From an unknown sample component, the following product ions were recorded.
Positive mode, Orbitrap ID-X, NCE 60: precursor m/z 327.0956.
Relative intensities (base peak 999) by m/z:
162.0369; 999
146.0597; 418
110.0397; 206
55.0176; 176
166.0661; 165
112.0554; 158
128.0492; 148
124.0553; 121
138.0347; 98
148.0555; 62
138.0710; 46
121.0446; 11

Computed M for [M+H]+: 327.0956 - 1.0073 = 326.0883
Mass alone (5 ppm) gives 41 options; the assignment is C18H15FN2OS, error -1.8 ppm, RDBE 12.
The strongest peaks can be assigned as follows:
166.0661 C9H9FNO+, loss of C9H7NS
162.0369 C9H8NS+, loss of C9H8FNO
146.0597 C9H8NO+, loss of C9H8FNS
128.0492 C9H6N+, loss of C9H10FNOS
112.0554 C6H7FN+, loss of C12H9NOS
110.0397 C6H5FN+, loss of C12H11NOS
55.0176 C3H3O+, loss of C15H13FN2S
Which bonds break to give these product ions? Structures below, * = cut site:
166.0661 *CCC(=O)Nc1ccc(F)cc1
162.0369 *Sc1ccc2ccccc2n1
146.0597 *CCC(=O)Nc1ccc(*)cc1
128.0492 *c1ccc2ccccc2n1
Identified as N-(4-fluorophenyl)-3-(2-quinolinylsulfanyl)propanamide (C18H15FN2OS); SMILES: c1(F)ccc(NC(=O)CCSc2ccc3ccccc3n2)cc1
